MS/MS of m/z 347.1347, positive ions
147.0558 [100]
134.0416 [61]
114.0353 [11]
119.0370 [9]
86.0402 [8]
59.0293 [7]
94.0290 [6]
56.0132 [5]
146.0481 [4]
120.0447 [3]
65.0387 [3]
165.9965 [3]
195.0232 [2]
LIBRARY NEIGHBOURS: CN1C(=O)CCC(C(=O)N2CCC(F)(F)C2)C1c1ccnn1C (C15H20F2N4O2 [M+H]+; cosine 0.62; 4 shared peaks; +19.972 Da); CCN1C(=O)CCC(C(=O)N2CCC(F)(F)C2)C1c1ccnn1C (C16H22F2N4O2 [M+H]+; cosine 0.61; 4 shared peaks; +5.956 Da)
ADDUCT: [M+H]+
FORMULA: C14H20F2N4O2S
FRAGMENTS: 147.0558 C8H7N2O+, 134.0416 C5H6F2NO+, 120.0447 C7H6NO+, 114.0353 C5H5FNO+, 94.0290 C5H4NO+, 86.0402 C4H5FN+, 59.0293 C3H4F+, 56.0132 C2H2NO+
NAME: 3,3-difluoro-N-[4-(trimethyl-S-aminosulfonimidoyl)phenyl]pyrrolidine-1-carboxamide
SMILES: c1(NC(=O)N2CCC(F)(F)C2)ccc(S(=O)(=NC)N(C)C)cc1
INSTRUMENT: Orbitrap ID-X
COLLISION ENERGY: 60% (normalized)
